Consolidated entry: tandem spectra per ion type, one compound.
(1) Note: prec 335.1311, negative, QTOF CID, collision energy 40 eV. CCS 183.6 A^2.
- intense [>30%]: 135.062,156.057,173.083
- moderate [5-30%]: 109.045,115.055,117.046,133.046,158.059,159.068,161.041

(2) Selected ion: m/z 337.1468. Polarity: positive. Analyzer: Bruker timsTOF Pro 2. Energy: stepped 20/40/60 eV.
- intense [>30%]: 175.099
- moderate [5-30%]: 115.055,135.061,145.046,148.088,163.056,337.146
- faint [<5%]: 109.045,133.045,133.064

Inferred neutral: 336.1384 from 335.1311 as [M-H]-, 336.1395 from 337.1468 as [M+H]+
What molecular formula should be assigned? C19H17FN4O. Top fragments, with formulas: from the [M-H]- precursor, 173.083 C9H9N4-, 158.059 C10H8NO-, 156.057 C9H6N3-, 135.062 C9H8F-, 133.046 C9H6F-. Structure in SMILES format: Cn1cnnc1-c1ccccc1NC(=O)C1CC1c1cccc(F)c1. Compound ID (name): 2-(3-fluorophenyl)-N-[2-(4-methyl-4H-1,2,4-triazol-3-yl)phenyl]cyclopropane-1-carboxamide.
